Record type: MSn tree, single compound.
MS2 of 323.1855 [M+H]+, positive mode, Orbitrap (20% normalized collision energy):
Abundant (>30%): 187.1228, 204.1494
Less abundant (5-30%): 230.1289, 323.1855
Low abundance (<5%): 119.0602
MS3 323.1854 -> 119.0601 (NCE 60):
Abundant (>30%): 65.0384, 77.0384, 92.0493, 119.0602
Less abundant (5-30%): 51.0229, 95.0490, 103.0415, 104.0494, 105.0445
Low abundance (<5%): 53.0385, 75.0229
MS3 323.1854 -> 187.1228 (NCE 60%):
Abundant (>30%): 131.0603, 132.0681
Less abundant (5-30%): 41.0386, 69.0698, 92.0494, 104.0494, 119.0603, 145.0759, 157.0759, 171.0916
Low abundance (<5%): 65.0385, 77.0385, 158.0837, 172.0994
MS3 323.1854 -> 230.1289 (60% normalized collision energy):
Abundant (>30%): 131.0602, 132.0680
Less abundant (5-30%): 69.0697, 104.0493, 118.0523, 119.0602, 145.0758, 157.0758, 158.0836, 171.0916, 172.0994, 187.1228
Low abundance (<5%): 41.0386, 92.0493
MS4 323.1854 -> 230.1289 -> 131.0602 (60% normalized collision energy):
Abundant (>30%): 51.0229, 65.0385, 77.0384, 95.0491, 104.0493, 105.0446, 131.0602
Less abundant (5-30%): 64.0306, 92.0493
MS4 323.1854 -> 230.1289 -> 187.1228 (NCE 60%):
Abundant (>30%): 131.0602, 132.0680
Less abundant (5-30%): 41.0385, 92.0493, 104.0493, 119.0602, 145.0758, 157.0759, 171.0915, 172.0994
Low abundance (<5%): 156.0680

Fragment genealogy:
C19H23N4O+ -(C12H16N2O)-> C7H7N2+
C19H23N4O+ -(C7H8N2O)-> C12H15N2+
C19H23N4O+ -(C6H7N)-> C13H16N3O+ -(C5H9NO)-> C8H7N2+
C19H23N4O+ -(C6H7N)-> C13H16N3O+ -(CHNO)-> C12H15N2+
{"formula": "C19H22N4O", "smiles": "CCC(C)C(NC(=O)Nc1ccccc1)c1nc2ccccc2[nH]1"}
